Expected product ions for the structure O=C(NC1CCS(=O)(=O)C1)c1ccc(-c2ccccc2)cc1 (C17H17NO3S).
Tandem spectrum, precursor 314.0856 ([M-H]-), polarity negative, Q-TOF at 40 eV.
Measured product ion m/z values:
63.963	118	O2S-
78.986	873	CH3O2S-
153.071	999	C12H9-
222.092	243	C15H12NO-
238.084	76
250.125	108	C17H16NO-
Ion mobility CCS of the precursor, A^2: 192.0
